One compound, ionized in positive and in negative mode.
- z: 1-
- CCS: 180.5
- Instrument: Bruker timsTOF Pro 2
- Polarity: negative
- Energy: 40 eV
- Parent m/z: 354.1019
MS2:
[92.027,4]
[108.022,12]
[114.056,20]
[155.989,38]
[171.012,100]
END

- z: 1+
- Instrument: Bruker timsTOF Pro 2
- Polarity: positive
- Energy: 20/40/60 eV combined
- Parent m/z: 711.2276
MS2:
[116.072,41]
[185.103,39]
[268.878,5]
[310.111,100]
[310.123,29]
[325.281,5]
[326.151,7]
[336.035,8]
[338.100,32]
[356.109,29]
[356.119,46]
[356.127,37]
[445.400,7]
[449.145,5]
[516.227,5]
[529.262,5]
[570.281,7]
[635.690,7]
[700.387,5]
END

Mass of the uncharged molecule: 355.1092 from 354.1019 as [M-H]-, 355.1102 from 711.2276 as [2M+H]+.
Question: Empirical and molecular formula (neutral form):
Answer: C16H21NO6S
Question: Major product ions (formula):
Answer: from the [2M+H]+ precursor, 310.111 C15H20NO4S+, 116.072 C5H10NO2+
Question: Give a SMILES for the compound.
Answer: CS(=O)(=O)c1ccc(OCCCC(=O)N2CCCC2C(=O)O)cc1
